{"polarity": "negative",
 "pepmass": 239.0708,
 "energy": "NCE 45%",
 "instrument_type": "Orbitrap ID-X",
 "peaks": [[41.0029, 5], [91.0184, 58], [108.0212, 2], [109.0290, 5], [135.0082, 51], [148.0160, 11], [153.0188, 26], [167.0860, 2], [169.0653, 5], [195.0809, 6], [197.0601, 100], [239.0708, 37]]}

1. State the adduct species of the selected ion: [M-H]-
2. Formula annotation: C15H12O3
3. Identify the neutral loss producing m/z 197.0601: C2H2O
4. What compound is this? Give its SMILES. O=C1CC(c2ccccc2)Oc2cc(O)ccc21
5. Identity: 7-hydroxyflavanone
6. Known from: Virola surinamensis, Zuccagnia punctata, Muntingia calabura and others
